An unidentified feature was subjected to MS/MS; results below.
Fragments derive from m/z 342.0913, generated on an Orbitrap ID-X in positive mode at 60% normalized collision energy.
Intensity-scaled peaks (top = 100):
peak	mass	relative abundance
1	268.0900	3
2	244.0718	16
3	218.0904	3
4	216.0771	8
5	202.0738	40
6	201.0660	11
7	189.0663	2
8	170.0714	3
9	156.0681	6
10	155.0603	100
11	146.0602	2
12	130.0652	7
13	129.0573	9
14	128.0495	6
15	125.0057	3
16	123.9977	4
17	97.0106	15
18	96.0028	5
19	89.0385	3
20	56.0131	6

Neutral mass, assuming [M+H]+: 342.0913 - 1.0073 = 341.0840 Da.
Candidates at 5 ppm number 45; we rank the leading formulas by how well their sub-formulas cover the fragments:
C17H15N3O3S +1.8 ppm, 99%
C14H16FN3O4S -1.6 ppm, 98%
C9H17ClFN7O2S +0.9 ppm, 92%
C12H16ClN7OS +4.3 ppm, 91%
Going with C17H15N3O3S here - most fragments fit it, +1.8 ppm off, RDBE 12.
Working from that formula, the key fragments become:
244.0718 C12H10N3O3+, loss of C5H6S
216.0771 C11H10N3O2+, loss of C6H6OS
202.0738 C11H10N2O2+, loss of C6H6NOS
201.0660 C11H9N2O2+, loss of C6H7NOS
155.0603 C10H7N2+, loss of C7H9NO3S
129.0573 C9H7N+, loss of C8H9N2O3S
97.0106 C5H5S+, loss of C12H11N3O3
Product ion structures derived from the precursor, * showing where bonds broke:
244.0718 *C(=O)NCc1cccc(-n2ccc(C(=O)O)n2)c1
216.0771 *NCc1cccc(-n2ccc(C(=O)O)n2)c1
202.0738 *Cc1cccc(-n2ccc(C(=O)O)n2)c1
201.0660 *Cc1cccc(-n2ccc(C(=O)O)n2)c1
The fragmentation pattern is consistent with O=C(Cc1cccs1)NCc1cccc(-n2ccc(C(=O)O)n2)c1, formula C17H15N3O3S.
